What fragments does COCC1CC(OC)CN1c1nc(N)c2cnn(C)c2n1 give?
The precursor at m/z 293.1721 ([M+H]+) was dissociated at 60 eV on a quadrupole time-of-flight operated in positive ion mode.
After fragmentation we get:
189.089:97 C8H9N6+,
187.075:18,
177.089:30 C7H9N6+,
148.062:100 C6H6N5+,
121.051:43,
119.036:25 C5H3N4+,
94.040:20,
82.066:20 C5H8N+
CCS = 167.1
